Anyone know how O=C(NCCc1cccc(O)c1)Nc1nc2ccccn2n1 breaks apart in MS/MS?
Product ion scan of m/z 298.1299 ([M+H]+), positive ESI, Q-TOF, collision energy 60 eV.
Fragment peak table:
66.0341 5
77.0388 21 C6H5+
78.0340 9
80.0499 8
91.0296 6
91.0541 7 C7H7+
93.0452 42
94.0527 24
103.0549 14 C8H7+
108.0561 12
118.0404 17 C6H4N3+
119.0481 12 C8H7O+
121.0654 5 C8H9O+
135.0674 100 C6H7N4+
161.0466 45 C7H5N4O+
